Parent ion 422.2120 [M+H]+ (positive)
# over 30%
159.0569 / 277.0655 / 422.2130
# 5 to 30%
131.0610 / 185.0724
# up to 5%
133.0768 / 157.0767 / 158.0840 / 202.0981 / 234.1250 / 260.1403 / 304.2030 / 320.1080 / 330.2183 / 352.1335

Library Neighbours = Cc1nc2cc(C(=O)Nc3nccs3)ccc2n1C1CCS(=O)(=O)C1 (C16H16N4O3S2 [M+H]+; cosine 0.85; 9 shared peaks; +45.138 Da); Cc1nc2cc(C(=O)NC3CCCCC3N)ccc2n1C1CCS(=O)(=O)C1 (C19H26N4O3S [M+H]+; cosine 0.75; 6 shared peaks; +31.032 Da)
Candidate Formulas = C21H31N3O4S (+2.8 ppm), C20H34F2NO2PS (+7.4 ppm), C17H31F4NO6 (-9.6 ppm); 102 CHNOPSFCl formulas within 10 ppm
Formula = C21H31N3O4S
Rdbe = 8
Smiles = CCC(CC)N(CCOC)C(=O)c1ccc2c(c1)nc(C)n2C1CCS(=O)(=O)C1
Instrument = Bruker timsTOF Pro 2
Collision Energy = 20/40/60 eV combined
Ccs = 210.1
